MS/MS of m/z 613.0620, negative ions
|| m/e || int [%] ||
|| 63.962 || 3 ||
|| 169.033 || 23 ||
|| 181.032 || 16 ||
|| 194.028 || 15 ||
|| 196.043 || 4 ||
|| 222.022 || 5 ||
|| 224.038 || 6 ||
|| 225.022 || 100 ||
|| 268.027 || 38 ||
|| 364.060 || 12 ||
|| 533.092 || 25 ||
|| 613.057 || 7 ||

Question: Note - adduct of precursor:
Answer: [M-H]-
Question: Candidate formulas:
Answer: C24H27Cl2F3N2O5S2 (+0.4 ppm), C16H22Cl2F5N10O2PS (+1.6 ppm), C29H24Cl2N2O7S (+1.9 ppm), C36H15ClN6OS (-3.9 ppm); 584 CHNOPSFCl formulas within 5 ppm
Question: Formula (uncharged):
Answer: C29H24Cl2N2O7S
Question: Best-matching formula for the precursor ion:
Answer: C29H23Cl2N2O7S-
Question: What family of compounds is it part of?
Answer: Amino acids, peptides, and analogues
Question: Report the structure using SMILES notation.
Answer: c1c(Cl)c(C(=O)NC(Cc2cccc(S(C)(=O)=O)c2)C(=O)O)c(Cl)c2c1CN(C(=O)c1ccc3ccoc3c1)CC2
Question: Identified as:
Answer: Lifitegrast
Question: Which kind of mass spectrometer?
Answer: Orbitrap ID-X
Question: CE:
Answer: NCE 30
